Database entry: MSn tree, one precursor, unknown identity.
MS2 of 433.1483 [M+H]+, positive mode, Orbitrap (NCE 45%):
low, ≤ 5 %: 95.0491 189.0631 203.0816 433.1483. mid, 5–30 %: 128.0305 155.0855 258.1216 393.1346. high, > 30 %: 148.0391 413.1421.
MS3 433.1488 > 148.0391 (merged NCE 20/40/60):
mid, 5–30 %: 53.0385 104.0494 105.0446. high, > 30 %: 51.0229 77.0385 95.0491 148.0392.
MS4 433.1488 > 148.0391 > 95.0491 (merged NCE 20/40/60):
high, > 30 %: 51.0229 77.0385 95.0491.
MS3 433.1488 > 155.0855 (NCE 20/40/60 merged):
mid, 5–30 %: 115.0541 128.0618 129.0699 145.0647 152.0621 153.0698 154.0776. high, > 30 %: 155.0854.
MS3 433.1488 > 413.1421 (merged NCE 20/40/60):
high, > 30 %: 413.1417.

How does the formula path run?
C21H20F3N4O3+ -(C13H14F3N3O)-> C8H6NO2+
C21H20F3N4O3+ -(FH)-> C21H19F2N4O3+
1. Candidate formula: C21H19F3N4O3
2. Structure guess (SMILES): c1(=O)oc2ccccc2n1CC(=O)N1CC2CN(c3ccc(C(F)(F)F)cn3)CC2C1
